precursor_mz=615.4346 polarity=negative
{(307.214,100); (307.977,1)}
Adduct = [2M-H]-
Formula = C16H28N4O2
Instrument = Bruker timsTOF Pro 2
Collision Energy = 40 eV
Ccs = 254.7
